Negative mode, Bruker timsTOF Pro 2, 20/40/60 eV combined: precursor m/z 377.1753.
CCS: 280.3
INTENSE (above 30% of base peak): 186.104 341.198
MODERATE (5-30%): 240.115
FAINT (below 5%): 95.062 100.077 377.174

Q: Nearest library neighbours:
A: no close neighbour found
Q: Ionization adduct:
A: [M+Cl]-
Q: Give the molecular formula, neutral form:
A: C19H26N4O2
Q: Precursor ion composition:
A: C19H26ClN4O2-
Q: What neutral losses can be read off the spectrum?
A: ClH (hydrogen chloride) to 341.198
Q: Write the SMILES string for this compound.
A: Cc1cc(C)n(-c2cccc(NC(=O)CCNC(=O)C(C)(C)C)c2)n1
